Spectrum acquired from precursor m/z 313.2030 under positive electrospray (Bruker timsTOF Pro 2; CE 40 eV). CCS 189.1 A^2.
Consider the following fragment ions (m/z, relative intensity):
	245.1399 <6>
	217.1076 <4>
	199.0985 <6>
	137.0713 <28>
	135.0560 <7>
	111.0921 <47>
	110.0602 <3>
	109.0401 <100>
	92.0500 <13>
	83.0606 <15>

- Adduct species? [M+H]+
- Which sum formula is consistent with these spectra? C18H24N4O
- Enter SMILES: CCn1nc(C)cc1C(=O)Nc1cccc(NC2CCCC2)c1
